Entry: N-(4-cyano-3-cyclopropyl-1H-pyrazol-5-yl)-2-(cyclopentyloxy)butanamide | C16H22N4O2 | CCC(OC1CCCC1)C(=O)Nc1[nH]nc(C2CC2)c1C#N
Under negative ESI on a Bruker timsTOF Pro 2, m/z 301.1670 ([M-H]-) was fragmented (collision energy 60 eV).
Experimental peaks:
# > 30 %
147.0675 [C7H7N4-]
# 5–30 %
90.0100 [C4N3-],146.0599,173.0468 [C8H5N4O-],120.0439 [C7H6NO-]
# ≤ 5 %
104.0382 [C6H4N2-],157.0512 [C8H5N4-],92.0508 [C6H6N-]
